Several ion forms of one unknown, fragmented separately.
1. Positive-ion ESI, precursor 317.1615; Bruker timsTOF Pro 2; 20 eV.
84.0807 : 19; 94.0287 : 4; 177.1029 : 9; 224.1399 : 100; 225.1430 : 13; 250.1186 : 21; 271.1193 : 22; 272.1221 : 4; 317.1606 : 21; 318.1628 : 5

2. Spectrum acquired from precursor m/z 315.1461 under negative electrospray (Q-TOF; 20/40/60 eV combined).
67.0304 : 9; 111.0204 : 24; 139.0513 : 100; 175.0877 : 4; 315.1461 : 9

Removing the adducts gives 316.1542 from 317.1615 as [M+H]+, 316.1534 from 315.1461 as [M-H]-.
formula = C16H20N4O3
fragments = from the [M+H]+ precursor, 271.1193 C14H15N4O2+, 250.1186 C12H16N3O3+, 224.1399 C11H18N3O2+, 177.1029 C10H13N2O+, 84.0807 C5H10N+
smiles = C(=O)(c1ccc[nH]1)N1CCCC(n2cc(C(=O)OCC)cn2)C1
